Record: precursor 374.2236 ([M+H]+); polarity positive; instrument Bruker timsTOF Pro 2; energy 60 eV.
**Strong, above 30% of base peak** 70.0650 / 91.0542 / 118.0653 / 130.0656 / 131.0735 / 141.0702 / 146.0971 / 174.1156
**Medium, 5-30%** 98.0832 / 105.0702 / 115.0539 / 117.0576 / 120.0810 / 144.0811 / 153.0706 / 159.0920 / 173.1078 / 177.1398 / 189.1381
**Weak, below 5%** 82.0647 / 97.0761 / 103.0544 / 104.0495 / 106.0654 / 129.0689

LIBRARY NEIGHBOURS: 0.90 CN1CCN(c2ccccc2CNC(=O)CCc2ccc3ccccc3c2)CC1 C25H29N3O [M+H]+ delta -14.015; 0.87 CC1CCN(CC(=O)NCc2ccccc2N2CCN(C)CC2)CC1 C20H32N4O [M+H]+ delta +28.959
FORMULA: C24H27N3O
GROUPS: amide, tertiary amine, aniline nitrogen, benzene ring, piperazine
SMILES: CN1CCN(c2ccccc2CNC(=O)Cc2cccc3ccccc23)CC1
